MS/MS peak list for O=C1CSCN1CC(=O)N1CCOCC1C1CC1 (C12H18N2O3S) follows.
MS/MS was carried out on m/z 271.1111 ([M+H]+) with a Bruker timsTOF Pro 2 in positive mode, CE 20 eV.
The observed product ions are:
88.022 <5> = C3H6NS+;
113.072 <13> = C5H9N2O+;
116.017 <15> = C4H6NOS+;
128.108 <7> = C7H14NO+;
144.012 <10> = C5H6NO2S+;
187.054 <100> = C7H11N2O2S+;
271.112 <6> = C12H19N2O3S+
Ion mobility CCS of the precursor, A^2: 160.4
